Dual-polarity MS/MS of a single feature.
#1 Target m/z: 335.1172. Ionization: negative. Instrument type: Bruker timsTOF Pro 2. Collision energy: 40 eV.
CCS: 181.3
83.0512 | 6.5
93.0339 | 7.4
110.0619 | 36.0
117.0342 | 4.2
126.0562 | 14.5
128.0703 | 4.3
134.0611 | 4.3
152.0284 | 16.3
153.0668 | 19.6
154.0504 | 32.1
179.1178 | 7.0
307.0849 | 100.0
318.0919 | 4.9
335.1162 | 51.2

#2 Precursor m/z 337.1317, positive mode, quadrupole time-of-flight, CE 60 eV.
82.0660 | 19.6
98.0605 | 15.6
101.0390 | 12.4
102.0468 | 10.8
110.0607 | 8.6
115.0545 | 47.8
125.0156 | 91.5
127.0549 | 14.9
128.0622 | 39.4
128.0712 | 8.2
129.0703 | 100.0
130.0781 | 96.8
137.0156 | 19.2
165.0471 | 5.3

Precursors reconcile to 336.1245 from 335.1172 as [M-H]-; 336.1244 from 337.1317 as [M+H]+.
{"formula": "C17H21ClN2O3", "fragments": "from the [M+H]+ precursor, 130.0781 C10H10+; 129.0703 C10H9+; 128.0622 C10H8+; 125.0156 C7H6Cl+; 115.0545 C9H7+", "smiles": "O=C(NC1(c2ccccc2Cl)CCC1)C1CCC(C(=O)O)NC1"}
